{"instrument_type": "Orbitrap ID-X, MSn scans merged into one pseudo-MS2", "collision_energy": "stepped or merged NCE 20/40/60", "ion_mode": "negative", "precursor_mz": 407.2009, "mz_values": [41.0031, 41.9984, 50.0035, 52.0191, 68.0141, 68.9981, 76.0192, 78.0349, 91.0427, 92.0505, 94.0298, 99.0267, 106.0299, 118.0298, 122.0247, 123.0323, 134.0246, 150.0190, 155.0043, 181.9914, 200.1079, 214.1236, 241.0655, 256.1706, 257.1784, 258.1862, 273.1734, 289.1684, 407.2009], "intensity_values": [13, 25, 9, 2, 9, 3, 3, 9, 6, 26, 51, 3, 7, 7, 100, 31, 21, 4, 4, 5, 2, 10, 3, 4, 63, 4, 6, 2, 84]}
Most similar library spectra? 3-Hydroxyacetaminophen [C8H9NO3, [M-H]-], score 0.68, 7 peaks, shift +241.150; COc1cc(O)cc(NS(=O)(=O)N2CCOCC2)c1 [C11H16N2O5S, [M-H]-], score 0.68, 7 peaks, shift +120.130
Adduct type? [M-H]-
Formula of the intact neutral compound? C21H32N2O4S
Precursor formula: C21H31N2O4S-
Write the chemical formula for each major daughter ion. 257.1784 C17H23NO-; 214.1236 C14H16NO-; 92.0505 C6H6N-; 78.0349 C5H4N-; 68.0141 C3H2NO-; 50.0035 C3N-; 41.9984 CNO-; 41.0031 C2HO-
Diagnostic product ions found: 41.9984 = cyanate
Suggested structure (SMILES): CCCCC1CCC(C(=O)Nc2ccc(S(=O)(=O)N3CCOCC3)cc2)CC1
